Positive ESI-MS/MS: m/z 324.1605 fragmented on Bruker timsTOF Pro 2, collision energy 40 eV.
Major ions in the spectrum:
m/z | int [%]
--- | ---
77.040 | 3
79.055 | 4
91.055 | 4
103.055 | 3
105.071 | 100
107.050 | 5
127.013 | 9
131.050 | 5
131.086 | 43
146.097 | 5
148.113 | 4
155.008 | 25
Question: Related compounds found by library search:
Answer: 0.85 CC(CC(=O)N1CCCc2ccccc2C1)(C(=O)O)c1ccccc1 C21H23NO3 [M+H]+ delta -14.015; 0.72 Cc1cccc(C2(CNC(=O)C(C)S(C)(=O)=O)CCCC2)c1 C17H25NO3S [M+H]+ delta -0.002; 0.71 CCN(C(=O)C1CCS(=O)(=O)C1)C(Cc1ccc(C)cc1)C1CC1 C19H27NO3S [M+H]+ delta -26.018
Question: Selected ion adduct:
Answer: [M+H]+
Question: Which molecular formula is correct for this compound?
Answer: C20H21NO3
Question: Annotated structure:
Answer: O=C(O)C(CC(=O)N1CCCc2ccccc2C1)c1ccccc1
